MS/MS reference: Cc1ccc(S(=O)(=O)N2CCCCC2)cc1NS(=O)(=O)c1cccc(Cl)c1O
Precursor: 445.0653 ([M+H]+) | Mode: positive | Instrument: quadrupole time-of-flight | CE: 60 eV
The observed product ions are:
mz_values = { 84.0808, 106.0657, 174.9623, 122.0602, 77.0389, 104.0497, 94.0655 };
intensity_values = { 1000, 474, 289, 276, 196, 141, 109 };
label = ["C5H10N+", "C7H8N+", "C6H4ClO2S+", "", "C6H5+", "C7H6N+", ""]
CCS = 184.1
